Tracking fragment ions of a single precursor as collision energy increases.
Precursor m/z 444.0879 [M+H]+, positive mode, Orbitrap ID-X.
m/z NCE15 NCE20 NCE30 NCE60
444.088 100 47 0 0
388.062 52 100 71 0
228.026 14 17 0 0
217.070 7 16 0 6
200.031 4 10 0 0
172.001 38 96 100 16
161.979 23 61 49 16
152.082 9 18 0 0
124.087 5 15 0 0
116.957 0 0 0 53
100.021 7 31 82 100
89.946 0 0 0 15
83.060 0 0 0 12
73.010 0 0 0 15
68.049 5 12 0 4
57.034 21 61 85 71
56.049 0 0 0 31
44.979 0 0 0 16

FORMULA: C16H16F3N7OS2
SMILES: CCC(=O)N(c1nnc(Sc2nn3c(C(F)(F)F)nnc3c(C)c2C)s1)C1CC1
